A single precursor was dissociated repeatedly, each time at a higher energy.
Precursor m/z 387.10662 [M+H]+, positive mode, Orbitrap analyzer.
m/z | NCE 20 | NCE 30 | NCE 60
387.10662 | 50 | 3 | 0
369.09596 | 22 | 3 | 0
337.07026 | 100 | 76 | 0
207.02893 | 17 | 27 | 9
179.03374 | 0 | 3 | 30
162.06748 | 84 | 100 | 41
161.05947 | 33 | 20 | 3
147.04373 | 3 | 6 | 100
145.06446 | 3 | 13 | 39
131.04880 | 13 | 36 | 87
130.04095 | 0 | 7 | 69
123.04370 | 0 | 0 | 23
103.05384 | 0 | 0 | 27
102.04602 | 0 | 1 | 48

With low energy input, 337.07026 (C19H13O6+) is the prominent product ion; with high energy input, 147.04373 (C9H7O2+) is.
Formula	C20H18O8
Name	Cleomiscosin A
Smiles	COc1cc(C2Oc3c(OC)cc4ccc(=O)oc4c3OC2CO)ccc1O
Reported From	Hibiscus taiwanensis, Brucea javanica and others
